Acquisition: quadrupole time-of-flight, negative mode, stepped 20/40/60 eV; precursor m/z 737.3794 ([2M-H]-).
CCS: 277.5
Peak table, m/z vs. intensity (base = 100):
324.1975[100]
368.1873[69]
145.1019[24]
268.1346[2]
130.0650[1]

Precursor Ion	C44H53N2O8-
Fragments	368.1873 C22H26NO4-, 324.1975 C21H26NO2-, 145.1019 C11H13-
Formula	C22H27NO4
Groups	carboxylic acid; methoxy; tertiary amine; benzene ring
Smiles	COc1cc(OC)cc(C(C(=O)O)N2CCc3ccccc3C(C)(C)C2)c1
